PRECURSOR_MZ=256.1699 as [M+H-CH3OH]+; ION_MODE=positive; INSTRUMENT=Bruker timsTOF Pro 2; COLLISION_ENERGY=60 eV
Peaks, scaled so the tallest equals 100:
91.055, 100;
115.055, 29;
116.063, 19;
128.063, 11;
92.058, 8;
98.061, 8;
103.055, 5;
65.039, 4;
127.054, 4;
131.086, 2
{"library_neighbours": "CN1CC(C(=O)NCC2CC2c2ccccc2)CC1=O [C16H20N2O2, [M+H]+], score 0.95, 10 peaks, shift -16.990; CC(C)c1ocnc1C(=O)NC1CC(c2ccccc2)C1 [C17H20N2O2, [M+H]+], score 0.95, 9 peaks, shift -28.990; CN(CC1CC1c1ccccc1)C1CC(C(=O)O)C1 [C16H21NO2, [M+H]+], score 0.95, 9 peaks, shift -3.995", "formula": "C18H25NO2", "fragments": "116.063 C9H8+; 115.055 C9H7+; 91.055 C7H7+", "diagnostic_ions": "91.055 = benzyl/tropylium", "smiles": "COCCC1(C(=O)NCC2CC2c2ccccc2)CCC1"}
